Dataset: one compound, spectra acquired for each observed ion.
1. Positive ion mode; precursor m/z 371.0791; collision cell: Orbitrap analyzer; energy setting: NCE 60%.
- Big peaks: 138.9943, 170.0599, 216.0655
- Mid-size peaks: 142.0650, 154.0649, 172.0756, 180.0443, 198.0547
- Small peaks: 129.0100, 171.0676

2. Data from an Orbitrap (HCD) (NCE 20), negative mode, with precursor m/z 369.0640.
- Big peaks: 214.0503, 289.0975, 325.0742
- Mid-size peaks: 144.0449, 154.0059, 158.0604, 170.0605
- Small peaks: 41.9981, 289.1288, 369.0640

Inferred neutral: 370.0718 from 371.0791 as [M+H]+; 370.0713 from 369.0640 as [M-H]-
{"formula": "C19H15ClN2O4", "fragments": "from the [M-H]- precursor, 325.0742 C18H14ClN2O2-, 289.0975 C18H13N2O2-, 214.0503 C12H8NO3-, 170.0605 C11H8NO-, 158.0604 C10H8NO-", "smiles": "O=C(NC(Cc1cc(=O)[nH]c2ccccc12)C(=O)O)c1ccccc1Cl"}
